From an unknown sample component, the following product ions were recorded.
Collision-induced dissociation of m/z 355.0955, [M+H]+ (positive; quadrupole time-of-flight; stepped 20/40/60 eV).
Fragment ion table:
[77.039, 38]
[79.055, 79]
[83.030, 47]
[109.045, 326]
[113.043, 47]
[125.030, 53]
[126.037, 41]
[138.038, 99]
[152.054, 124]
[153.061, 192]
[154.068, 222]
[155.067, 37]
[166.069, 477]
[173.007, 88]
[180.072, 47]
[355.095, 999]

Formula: C16H19FN2O2S2
Smiles: Cc1ccc(S(=O)(=O)NCCc2nc3c(s2)CCCC3)cc1F
Name: 3-fluoro-4-methyl-N-[2-(4,5,6,7-tetrahydro-1,3-benzothiazol-2-yl)ethyl]benzene-1-sulfonamide
